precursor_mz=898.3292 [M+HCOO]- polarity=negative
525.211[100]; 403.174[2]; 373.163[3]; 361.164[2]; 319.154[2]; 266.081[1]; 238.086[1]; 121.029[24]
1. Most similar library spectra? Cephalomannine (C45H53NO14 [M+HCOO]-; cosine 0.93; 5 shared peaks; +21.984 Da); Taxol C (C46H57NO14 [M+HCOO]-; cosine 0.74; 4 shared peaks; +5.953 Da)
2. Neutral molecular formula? C47H51NO14
3. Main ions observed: 525.211 C29H33O9-
4. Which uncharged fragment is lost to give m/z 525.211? C19H19NO7
5. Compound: 7-Epitaxol
6. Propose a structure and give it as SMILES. C(C)(=O)OC1C(=O)C2(C)C(O)CC3OCC3(OC(C)=O)C2C(OC(=O)c2ccccc2)C2(O)CC(OC(=O)C(O)C(NC(=O)c3ccccc3)c3ccccc3)C(C)=C1C2(C)C
7. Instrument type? Orbitrap ID-X
8. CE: 15% (normalized)
